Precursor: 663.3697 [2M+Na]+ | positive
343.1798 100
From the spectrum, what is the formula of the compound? C18H25FN2O2. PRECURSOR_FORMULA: C36H50F2N4NaO4+. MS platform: Bruker timsTOF Pro 2. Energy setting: 20/40/60 eV combined. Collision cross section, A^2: 245.8.
